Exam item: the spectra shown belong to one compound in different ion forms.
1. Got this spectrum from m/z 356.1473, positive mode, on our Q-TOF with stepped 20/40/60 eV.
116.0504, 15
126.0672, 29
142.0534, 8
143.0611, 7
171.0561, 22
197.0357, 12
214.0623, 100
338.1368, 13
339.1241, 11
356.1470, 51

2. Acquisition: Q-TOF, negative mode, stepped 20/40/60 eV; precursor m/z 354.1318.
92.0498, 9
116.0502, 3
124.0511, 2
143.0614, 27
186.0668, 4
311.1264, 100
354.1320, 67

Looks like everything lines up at 355.1400 from 356.1473 as [M+H]+, 355.1391 from 354.1318 as [M-H]- neutral.
Top-ranked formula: C16H17N7O3
Give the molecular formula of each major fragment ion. from the [M-H]- precursor, 311.1264 C15H15N6O2-; 186.0668 C10H8N3O-; 143.0614 C9H7N2-
Proposed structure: NC(=O)c1cc(C(=O)NCCCc2nc(=O)[nH][nH]2)nn1-c1ccccc1
